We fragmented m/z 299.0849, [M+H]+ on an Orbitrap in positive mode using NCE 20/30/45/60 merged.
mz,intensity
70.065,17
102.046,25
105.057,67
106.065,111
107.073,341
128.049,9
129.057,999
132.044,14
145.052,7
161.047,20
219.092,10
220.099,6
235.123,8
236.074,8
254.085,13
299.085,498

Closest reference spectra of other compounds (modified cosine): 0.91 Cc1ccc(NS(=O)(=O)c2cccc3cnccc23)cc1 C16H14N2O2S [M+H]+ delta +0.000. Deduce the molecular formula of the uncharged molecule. C16H14N2O2S. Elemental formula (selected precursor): C16H15N2O2S+. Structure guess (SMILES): Cc1ccccc1NS(=O)(=O)c1cccc2ncccc12.
